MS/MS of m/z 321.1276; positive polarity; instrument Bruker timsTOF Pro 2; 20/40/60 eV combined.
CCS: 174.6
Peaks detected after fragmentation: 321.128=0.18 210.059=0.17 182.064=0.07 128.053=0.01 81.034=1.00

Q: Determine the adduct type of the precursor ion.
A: [M+H]+
Q: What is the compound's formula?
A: C16H20N2O3S
Q: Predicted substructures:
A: amide, thioether, furan
Q: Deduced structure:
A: C(=O)(CSCc1noc2c1CCCC2)N(C)Cc1ccco1
